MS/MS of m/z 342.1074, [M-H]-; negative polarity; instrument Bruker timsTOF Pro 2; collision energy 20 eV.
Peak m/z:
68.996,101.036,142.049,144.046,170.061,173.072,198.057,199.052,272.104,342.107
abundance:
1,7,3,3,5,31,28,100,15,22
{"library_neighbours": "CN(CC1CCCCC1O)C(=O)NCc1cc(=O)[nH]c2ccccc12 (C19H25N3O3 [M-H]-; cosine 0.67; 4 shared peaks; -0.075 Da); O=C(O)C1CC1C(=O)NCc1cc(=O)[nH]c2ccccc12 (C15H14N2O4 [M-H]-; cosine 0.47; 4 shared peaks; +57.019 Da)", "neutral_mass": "343.1144", "formula": "C15H16F3N3O3", "fragments": "272.104 C14H14N3O3-, 199.052 C11H7N2O2-, 173.072 C10H9N2O-, 142.049 C4H7F3NO-", "groups": "alcohol; urea; benzene ring; pyridine; trifluoromethyl", "smiles": "CN(CC(O)C(F)(F)F)C(=O)NCc1cc(=O)[nH]c2ccccc12"}
